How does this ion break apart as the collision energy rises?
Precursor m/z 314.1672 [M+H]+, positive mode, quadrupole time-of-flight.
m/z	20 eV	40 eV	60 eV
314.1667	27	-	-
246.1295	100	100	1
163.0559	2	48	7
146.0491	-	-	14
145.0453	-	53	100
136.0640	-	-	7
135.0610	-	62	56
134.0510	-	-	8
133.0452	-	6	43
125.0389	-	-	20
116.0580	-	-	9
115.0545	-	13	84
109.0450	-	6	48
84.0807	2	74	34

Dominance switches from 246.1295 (C15H17FNO+) to 145.0453 (C10H6F+) across the collision energy range.
Q: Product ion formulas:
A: 246.1295 C15H17FNO+, 163.0559 C10H8FO+, 145.0453 C10H6F+, 135.0610 C9H8F+, 133.0452 C9H6F+, 125.0389 C10H5+, 115.0545 C9H7+, 109.0450 C7H6F+
Q: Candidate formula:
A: C18H20FN3O
Q: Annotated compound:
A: 1-({1-[2-(3-fluorophenyl)cyclopropanecarbonyl]pyrrolidin-2-yl}methyl)-1H-pyrazole
Q: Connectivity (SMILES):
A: O=C(C1CC1c1cccc(F)c1)N1CCCC1Cn1cccn1
